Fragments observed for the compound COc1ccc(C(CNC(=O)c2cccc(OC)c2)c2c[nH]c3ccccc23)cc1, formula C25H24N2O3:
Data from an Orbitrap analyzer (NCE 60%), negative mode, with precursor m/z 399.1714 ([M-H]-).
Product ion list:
41.9980 52 CNO-
116.0499 3 C8H6N-
150.0553 8 C8H8NO2-
220.0760 100 C15H10NO-
